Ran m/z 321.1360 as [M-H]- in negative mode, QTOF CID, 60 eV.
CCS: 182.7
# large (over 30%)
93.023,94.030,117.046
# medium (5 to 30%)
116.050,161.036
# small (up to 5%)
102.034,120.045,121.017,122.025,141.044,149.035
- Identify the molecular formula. C18H18N4O2
- SMILES: N#Cc1ccccc1N1CCCN(C(=O)c2ccc(O)nc2)CC1
